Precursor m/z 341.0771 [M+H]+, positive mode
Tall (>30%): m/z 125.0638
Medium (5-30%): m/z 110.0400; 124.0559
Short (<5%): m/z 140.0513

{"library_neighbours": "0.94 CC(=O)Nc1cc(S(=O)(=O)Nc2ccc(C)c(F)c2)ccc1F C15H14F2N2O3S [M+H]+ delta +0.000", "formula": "C15H14F2N2O3S", "precursor_ion": "C15H15F2N2O3S+", "rdbe": "9", "smiles": "CC(=O)Nc1cc(S(=O)(=O)Nc2cc(C)ccc2F)ccc1F", "instrument": "Bruker timsTOF Pro 2", "collision_energy": "40 eV", "ccs": "164.0"}
